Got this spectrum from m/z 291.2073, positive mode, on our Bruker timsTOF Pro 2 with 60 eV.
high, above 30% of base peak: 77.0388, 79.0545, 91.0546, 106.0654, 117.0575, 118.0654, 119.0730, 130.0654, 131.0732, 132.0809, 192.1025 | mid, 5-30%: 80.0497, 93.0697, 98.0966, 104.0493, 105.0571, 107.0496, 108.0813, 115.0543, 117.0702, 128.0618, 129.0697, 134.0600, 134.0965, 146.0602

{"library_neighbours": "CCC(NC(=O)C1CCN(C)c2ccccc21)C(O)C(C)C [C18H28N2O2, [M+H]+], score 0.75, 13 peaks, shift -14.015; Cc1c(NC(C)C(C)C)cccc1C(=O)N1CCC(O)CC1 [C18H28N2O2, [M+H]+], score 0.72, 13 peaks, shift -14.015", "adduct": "[M+H]+", "formula": "C17H26N2O2", "fragments": "192.1025 C11H14NO2+; 132.0809 C9H10N+; 131.0732 C9H9N+; 119.0730 C8H9N+; 118.0654 C8H8N+; 106.0654 C7H8N+; 91.0546 C7H7+; 77.0388 C6H5+", "smiles": "Cc1cc(C(=O)N2CCCCC2C)ccc1NCCCO"}
